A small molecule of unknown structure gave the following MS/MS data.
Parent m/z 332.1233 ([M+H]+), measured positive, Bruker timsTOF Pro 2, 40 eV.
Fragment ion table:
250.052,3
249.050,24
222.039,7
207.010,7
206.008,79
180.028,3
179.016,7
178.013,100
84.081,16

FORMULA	C17H18FN3OS
SMILES	O=C(c1cnc(-c2ccccc2F)s1)N1CCN2CCC1CC2
